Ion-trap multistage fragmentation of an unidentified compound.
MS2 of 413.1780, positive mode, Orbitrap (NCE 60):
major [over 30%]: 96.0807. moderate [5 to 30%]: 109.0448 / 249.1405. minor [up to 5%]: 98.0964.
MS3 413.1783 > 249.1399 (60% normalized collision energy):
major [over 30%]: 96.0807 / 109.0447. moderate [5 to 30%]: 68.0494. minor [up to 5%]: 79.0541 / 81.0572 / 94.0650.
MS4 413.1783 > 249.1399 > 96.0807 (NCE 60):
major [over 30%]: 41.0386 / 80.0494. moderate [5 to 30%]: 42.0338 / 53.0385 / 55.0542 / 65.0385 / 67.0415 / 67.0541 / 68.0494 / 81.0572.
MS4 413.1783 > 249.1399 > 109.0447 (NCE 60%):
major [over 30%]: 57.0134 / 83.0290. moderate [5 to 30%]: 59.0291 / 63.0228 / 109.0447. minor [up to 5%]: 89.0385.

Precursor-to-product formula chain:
C22H23F2N4O2+ -(C8H5FN2O)-> C14H18FN2O+ -(C8H8FNO)-> C6H10N+
C22H23F2N4O2+ -(C8H5FN2O)-> C14H18FN2O+ -(C7H12N2O)-> C7H6F+
Which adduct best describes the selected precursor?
[M+H]+
What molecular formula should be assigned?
C22H22F2N4O2
Connectivity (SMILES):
O=C(CN1CCCCC1c1nc(-c2ccc(F)cc2)no1)NCc1ccc(F)cc1
Give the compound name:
2-{2-[3-(4-FLUOROPHENYL)-1,2,4-OXADIAZOL-5-YL]PIPERIDIN-1-YL}-N-[(4-FLUOROPHENYL)METHYL]ACETAMIDE
